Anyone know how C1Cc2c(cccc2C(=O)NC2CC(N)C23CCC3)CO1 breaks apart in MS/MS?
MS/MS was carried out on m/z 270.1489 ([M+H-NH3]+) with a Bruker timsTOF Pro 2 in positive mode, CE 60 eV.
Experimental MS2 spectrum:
above 30% of base peak: 77.0399 [C6H5+] 103.0554 [C8H7+]. 5-30%: 102.0474 [C8H6+] 105.0708 [C8H9+]. below 5%: 79.0554 [C6H7+] 131.0502 [C9H7O+].
